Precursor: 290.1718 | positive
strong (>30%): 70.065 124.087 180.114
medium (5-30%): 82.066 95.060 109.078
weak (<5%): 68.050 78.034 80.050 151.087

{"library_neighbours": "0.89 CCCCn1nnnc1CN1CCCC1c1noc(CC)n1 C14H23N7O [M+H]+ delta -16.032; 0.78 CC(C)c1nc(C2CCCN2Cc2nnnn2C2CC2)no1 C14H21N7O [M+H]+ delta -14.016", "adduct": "[M+H]+", "neutral_mass": "289.1651", "formula": "C13H19N7O", "fragments": "180.114 C9H14N3O+, 124.087 C6H10N3+, 95.060 C5H7N2+, 82.066 C5H8N+, 70.065 C4H8N+", "groups": "tertiary amine, pyrrolidine", "smiles": "CCc1nc(C2CCCN2Cc2nnnn2C2CC2)no1", "instrument": "Bruker timsTOF Pro 2", "collision_energy": "40 eV", "ccs": "166.1"}
